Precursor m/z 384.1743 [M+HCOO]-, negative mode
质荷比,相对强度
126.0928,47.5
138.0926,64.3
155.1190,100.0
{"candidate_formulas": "C17H23F2N3O2 (+0.8 ppm), C15H28F2NO3P (-4.1 ppm), C12H23F6N3O (+4.6 ppm), C15H22F5N3 (+8.0 ppm); 32 CHNOPSFCl formulas within 10 ppm", "formula": "C17H23F2N3O2", "fragments": "155.1190 C8H15N2O-, 138.0926 C8H12NO-, 126.0928 C7H12NO-", "smiles": "O=C(CCNC(=O)NCCc1cc(F)cc(F)c1)NC1CCCC1", "instrument": "Bruker timsTOF Pro 2", "collision_energy": "40 eV", "ccs": "192.0"}
